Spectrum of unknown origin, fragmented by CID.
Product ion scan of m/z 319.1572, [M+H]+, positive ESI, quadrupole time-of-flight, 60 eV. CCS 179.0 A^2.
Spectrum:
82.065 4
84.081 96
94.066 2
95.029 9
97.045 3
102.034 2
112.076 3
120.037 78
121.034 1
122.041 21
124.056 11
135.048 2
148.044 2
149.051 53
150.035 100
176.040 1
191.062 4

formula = C16H19FN4O2
smiles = Cc1nc(C(NC(=O)C2CCCNC2)c2ccccc2F)no1
